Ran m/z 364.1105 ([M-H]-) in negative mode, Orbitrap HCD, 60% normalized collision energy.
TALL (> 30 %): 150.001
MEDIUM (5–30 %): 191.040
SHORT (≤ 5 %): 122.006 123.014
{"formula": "C20H19N3O2S", "smiles": "Cc1ccccc1-c1nnc(CSc2ccc(NC(=O)C3CC3)cc2)o1", "name": "N-[4-({[5-(2-METHYLPHENYL)-1,3,4-OXADIAZOL-2-YL]METHYL}SULFANYL)PHENYL]CYCLOPROPANECARBOXAMIDE"}
